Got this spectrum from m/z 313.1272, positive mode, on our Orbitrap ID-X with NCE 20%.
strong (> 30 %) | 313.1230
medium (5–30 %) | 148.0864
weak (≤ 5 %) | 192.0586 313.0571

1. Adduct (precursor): [M+H]+
2. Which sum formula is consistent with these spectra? C14H15F3N4O
3. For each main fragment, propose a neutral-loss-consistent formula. 148.0864 C8H10N3+
4. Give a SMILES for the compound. Cn1cncc1CN1CC(Oc2ccnc(C(F)(F)F)c2)C1
5. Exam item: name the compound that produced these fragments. 4-({1-[(1-methyl-1H-imidazol-5-yl)methyl]azetidin-3-yl}oxy)-2-(trifluoromethyl)pyridine
